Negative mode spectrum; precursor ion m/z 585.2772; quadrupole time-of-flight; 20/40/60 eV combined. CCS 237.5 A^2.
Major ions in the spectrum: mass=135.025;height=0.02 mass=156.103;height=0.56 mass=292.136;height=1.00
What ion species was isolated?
[2M-H]-
Deduce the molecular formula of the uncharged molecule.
C16H20FNO3
Assigned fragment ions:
156.103 C8H14NO2-
Annotated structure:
O=C(O)CCC1CCN(C(=O)Cc2cccc(F)c2)CC1
